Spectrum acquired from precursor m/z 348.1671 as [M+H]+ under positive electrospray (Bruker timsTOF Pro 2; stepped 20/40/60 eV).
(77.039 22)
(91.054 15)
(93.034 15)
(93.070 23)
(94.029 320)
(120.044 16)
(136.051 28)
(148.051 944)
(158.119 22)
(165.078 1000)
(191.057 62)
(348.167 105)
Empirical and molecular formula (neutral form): C16H21N5O4. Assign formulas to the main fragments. 191.057 C8H7N4O2+; 165.078 C7H9N4O+; 148.051 C7H6N3O+; 94.029 C5H4NO+. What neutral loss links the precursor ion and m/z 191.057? C8H15NO2. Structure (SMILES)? O=C(NCc1nc(-c2ccco2)n[nH]1)NC1CC(O)C12CCOCC2.
